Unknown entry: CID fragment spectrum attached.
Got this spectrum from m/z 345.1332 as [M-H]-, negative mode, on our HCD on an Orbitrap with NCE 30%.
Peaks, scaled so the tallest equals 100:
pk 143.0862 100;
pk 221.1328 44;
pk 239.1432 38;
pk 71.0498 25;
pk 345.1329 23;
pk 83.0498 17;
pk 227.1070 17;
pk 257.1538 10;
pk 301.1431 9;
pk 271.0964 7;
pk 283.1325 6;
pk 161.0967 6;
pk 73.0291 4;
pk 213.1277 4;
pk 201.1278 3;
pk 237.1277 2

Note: [M-H]- assumed; M = 345.1332 + 1.0073 = 346.1405 Da.
Against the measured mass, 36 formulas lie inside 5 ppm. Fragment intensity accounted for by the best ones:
C9H20F2N6O6 -2.2 ppm, 100%
C19H22O6 -3.4 ppm, 100%
C10H24FN4O6P -3.7 ppm, 100%
Equal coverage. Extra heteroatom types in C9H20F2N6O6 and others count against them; C19H22O6 stands (-3.4 ppm, RDBE 9).
Reading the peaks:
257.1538 C17H21O2-, loss of C2O4
239.1432 C17H19O-, loss of C2H2O5
227.1070 C15H15O2-, loss of C4H6O4
221.1328 C17H17-, loss of C2H4O6
143.0862 C11H11-, loss of C8H10O6
83.0498 C5H7O-, loss of C14H14O5
71.0498 C4H7O-, loss of C15H14O5
The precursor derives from Gibberellins (C19H22O6), SMILES C=C1CC23CC1(O)CCC2C12C=CC(O)C(C)(C(=O)O1)C2C3C(=O)O.
Q: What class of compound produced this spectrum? Lipids and lipid-like molecules > Prenol lipids > Diterpenoids
